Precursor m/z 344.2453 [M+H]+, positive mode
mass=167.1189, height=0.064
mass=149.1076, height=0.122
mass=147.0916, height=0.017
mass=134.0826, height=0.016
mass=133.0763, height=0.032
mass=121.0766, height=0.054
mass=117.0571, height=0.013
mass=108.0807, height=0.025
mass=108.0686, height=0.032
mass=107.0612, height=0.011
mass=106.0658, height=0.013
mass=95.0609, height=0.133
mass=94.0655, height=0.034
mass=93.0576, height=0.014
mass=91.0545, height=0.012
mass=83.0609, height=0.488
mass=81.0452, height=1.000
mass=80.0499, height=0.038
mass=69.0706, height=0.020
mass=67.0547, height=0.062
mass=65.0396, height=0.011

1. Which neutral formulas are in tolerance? C16H30FN5O2 (-1.0 ppm), C19H29N5O (+2.4 ppm), C14H29F4N5 (+6.2 ppm); 10 CHNOPSFCl formulas within 10 ppm
2. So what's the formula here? C19H29N5O
3. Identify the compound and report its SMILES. c1(CNCC2CCCOC2c2ccnn2C)ccnn1C1CCCC1
4. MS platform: Bruker timsTOF Pro 2
5. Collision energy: 60 eV
6. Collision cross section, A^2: 184.4
